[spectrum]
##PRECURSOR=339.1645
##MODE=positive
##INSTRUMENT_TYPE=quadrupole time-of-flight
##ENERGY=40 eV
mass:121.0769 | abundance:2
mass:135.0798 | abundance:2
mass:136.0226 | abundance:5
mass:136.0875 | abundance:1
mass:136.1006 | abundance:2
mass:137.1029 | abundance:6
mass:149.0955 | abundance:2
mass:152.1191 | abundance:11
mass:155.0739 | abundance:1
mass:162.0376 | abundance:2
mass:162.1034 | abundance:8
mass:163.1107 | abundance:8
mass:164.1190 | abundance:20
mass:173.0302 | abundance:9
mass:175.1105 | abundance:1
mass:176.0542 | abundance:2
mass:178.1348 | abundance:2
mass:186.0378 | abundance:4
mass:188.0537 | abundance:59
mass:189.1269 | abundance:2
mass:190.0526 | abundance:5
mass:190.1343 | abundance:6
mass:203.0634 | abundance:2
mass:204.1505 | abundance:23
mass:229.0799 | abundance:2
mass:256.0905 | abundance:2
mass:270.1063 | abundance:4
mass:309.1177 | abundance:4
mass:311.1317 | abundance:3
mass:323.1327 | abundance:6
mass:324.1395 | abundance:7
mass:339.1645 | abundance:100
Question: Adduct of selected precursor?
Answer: [M+H]+
Question: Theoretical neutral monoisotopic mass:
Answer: 338.1565
Question: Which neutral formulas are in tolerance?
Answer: C19H22N4S (+2.1 ppm), C11H18N10O3 (+2.6 ppm), C10H23ClN8O3 (-2.8 ppm), C9H20F2N10S (+3.3 ppm); 46 CHNOPSFCl formulas within 10 ppm
Question: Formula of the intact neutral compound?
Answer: C19H22N4S
Question: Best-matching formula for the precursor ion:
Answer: C19H23N4S+
Question: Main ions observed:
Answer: 324.1395 C18H20N4S+, 204.1505 C12H18N3+, 188.0537 C11H10NS+, 173.0302 C10H7NS+, 164.1190 C9H14N3+, 163.1107 C9H13N3+, 162.1034 C9H12N3+, 152.1191 C8H14N3+
Question: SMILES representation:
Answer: CC(C)(C)c1nccc(N2CCCC2c2nc3ccccc3s2)n1
